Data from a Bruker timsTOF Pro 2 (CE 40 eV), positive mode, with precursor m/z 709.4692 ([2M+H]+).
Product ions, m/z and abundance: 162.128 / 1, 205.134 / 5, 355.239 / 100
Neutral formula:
C22H30N2O2
What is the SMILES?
O=C(NCCC1Cc2ccccc2C1)NC12CC3CC(CC(O)(C3)C1)C2
Name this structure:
3-[2-(2,3-dihydro-1H-inden-2-yl)ethyl]-1-(3-hydroxyadamantan-1-yl)urea
